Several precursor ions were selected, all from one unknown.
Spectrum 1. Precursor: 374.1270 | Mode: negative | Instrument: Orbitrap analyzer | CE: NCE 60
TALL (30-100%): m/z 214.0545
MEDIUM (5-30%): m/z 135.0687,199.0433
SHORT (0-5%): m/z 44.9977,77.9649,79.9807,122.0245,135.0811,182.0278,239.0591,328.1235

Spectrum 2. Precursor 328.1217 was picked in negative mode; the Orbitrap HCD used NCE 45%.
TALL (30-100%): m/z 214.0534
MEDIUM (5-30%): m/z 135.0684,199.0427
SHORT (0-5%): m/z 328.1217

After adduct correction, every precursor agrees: 329.1288 from 374.1270 as [M+HCOO]-; 329.1290 from 328.1217 as [M-H]-.
Formula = C15H23NO5S
Fragments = from the [M-H]- precursor, 214.0534 C9H12NO3S-, 199.0427 C9H11O3S-
Smiles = COc1cc(C)c(C)cc1S(=O)(=O)NCC1(O)CCOCC1
